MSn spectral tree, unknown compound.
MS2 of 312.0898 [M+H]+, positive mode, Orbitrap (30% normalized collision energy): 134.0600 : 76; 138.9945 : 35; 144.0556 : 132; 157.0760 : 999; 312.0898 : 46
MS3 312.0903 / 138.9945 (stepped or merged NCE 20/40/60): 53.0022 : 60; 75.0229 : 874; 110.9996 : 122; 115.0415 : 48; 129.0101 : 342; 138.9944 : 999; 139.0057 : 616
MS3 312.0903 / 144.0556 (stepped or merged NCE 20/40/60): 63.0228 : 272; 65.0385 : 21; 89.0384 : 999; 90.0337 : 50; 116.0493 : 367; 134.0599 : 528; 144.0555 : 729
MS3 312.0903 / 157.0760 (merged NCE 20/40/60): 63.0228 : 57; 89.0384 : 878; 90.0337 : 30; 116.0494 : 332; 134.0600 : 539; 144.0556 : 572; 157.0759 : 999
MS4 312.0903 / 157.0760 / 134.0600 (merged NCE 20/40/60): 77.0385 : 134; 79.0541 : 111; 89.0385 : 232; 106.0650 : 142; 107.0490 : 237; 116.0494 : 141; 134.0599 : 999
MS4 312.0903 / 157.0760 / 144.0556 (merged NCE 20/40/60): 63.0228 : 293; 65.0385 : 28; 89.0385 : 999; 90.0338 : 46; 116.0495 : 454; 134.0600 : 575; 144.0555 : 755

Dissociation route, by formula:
C17H15ClN3O+, minus C10H11N3 gives C7H4ClO+
C17H15ClN3O+, minus C7H6ClNO gives C10H9N2+
Q: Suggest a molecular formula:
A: C17H14ClN3O
Q: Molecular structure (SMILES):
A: CC(=NNC(=O)c1ccc(Cl)cc1)c1ccc2[nH]ccc2c1
